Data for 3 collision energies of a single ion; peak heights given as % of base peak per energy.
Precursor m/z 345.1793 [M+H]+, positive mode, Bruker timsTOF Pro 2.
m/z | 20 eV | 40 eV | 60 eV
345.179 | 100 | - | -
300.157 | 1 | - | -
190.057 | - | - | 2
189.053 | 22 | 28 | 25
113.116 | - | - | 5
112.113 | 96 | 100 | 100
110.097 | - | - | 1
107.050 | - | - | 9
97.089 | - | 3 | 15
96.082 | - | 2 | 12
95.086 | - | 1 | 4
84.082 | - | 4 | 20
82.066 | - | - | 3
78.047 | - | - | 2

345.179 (C17H24F3N2O2+) is most intense at low collision energy but is overtaken by 112.113 (C7H14N+) at high collision energy.
Formula	C17H23F3N2O2
Smiles	c1cc(CNC(=O)C2NCCCC2(C)C)ccc1OCC(F)(F)F
